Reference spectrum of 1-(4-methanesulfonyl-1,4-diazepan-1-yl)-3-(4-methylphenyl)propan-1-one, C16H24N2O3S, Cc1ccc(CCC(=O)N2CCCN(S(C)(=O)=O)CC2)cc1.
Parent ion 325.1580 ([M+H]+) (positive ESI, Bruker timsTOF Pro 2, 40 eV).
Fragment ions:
Abundant: 101.107 105.070 119.086 179.085 | Less abundant: 99.092 181.081 | Low abundance: 77.039 79.054 91.054 103.054 117.070 151.054
